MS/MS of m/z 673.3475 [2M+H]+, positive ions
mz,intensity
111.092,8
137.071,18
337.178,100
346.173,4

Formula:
C18H20N6O
Fragment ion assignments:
337.178 C18H21N6O+, 137.071 C7H9N2O+, 111.092 C6H11N2+
Inferred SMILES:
Cc1nn(C)c(C)c1C(=O)Nc1cccc(-c2nc(C3CC3)n[nH]2)c1
Which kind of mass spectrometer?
Bruker timsTOF Pro 2
CE:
20/40/60 eV combined
CCS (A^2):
266.0
